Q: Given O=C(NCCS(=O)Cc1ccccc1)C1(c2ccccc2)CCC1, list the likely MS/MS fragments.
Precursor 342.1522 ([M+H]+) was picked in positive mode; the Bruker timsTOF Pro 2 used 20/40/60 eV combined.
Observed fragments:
strong (>30%): 202.123 [C13H16NO+] 174.092 [C11H12NO+] 103.055 [C8H7+] 91.054 [C7H7+]
medium (5-30%): 131.086 [C10H11+] 117.070 [C9H9+] 115.054 [C9H7+]
weak (<5%): 342.152 [C20H24NO2S+] 172.113 [C12H14N+] 170.097 [C12H12N+] 146.097 [C10H12N+] 144.081 [C10H10N+] 130.067 [C9H8N+] 129.070 [C10H9+] 77.039 [C6H5+]
Collision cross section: 180.2
